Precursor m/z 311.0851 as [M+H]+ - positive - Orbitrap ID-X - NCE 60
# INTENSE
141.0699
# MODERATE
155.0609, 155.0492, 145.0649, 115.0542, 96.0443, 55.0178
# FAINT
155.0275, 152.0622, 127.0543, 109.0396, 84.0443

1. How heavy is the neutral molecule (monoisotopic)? 310.0776
2. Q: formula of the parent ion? C17H15N2O2S+
3. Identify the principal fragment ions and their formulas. 155.0492 C11H7O+; 152.0622 C12H8+; 141.0699 C11H9+
4. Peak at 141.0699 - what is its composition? C11H9+
5. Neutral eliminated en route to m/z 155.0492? C6H8N2OS
6. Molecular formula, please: C17H14N2O2S
7. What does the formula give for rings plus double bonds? 12
8. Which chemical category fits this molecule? Benzenoids > Naphthalenes
9. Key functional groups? ketone; thioether; benzene ring; pyrimidine
10. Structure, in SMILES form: Cc1cc(=O)nc(SCC(=O)c2cccc3ccccc23)[nH]1
